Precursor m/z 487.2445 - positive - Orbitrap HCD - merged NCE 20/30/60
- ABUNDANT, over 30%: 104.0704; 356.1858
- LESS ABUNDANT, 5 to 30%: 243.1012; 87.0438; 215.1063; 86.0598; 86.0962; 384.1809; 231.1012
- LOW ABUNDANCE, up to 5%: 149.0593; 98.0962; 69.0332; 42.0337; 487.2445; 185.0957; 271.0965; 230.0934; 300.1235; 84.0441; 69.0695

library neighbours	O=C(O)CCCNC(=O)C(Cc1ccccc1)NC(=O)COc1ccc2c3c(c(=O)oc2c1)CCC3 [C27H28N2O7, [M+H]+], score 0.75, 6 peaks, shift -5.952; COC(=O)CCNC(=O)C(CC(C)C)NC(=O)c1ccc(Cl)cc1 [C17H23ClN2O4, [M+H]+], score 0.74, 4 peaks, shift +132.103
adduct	[M+H]+
formula	C26H34N2O7
fragments	356.1858 C21H26NO4+; 243.1012 C15H15O3+; 215.1063 C14H15O2+; 104.0704 C4H10NO2+; 87.0438 C4H7O2+
groups	carboxylic acid; amide; benzene ring
smiles	Cc1c(OCC(=O)NC(CC(C)C)C(=O)NCCCC(=O)O)ccc2c3c(c(=O)oc12)CCCC3
name	EiM07-17383
